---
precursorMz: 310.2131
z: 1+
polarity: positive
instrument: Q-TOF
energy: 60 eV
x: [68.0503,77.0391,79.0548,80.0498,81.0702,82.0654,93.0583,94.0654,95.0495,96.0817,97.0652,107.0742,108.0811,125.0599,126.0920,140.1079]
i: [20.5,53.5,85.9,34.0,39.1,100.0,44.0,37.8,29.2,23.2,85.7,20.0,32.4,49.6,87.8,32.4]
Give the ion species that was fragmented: [M+H]+. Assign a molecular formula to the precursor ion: C16H28N3O3+. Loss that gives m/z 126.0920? C9H16N2O2. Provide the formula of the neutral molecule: C16H27N3O3. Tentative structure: C12(CNC1)CN(C(=O)C13CNCC1CCOC3)CC(C)(C)O2.
